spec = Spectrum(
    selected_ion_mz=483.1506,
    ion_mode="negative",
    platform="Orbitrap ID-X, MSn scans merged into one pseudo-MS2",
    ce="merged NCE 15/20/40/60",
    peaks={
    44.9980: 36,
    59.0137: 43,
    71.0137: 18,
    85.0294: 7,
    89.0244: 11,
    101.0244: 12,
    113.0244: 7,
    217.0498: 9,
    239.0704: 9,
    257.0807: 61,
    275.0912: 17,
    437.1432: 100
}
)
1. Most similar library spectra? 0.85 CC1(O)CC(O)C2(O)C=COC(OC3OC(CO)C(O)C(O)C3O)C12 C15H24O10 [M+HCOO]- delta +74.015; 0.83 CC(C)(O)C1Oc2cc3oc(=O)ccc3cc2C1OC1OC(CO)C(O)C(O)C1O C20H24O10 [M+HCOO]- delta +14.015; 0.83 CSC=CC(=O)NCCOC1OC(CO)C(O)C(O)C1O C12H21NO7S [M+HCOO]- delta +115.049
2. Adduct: [M+HCOO]-
3. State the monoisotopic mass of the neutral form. 438.1526
4. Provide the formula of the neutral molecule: C21H26O10
5. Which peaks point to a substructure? 113.0244 = hexuronic-acid or hexose ring fragment, 59.0137 = acetate or sugar cross-ring ion
6. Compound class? Organoheterocyclic compounds > Benzopyrans > 1-benzopyrans
7. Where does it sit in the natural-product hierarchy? Polyketides / Chromanes / Chromones
8. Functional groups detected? phenol, alcohol, glycoside, benzene ring
9. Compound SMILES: OC1C(OC(C)(C)C2Cc3c(cc4oc(C)cc(=O)c4c3O)O2)OC(CO)C(O)C1O
10. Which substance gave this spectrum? Monnieriside g
